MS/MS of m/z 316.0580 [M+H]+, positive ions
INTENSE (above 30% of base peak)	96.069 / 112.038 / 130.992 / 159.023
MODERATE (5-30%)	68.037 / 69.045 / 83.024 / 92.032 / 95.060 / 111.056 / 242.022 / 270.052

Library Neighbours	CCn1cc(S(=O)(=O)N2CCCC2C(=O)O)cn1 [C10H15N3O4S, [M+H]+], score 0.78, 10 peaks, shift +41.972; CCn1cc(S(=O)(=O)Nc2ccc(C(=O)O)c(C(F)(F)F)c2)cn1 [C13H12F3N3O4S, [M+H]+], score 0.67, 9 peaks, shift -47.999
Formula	C9H12F3N3O4S
Smiles	N(C(CC(F)(F)F)C(=O)O)S(=O)(=O)c1cnn(CC)c1
Instrument	Bruker timsTOF Pro 2
Collision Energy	40 eV
Ccs	165.0
